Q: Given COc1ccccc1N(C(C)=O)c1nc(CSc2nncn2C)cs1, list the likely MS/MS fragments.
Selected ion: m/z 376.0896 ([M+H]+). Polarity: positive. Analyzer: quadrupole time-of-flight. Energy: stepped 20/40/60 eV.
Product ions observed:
major (over 30%): 204.0355, 219.0594, 261.0706
moderate (5 to 30%): 128.0170, 176.0407, 188.0407, 376.0902
minor (up to 5%): 100.0219, 107.0494, 171.0558, 175.0329, 185.0714, 186.0793
CCS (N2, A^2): 178.2
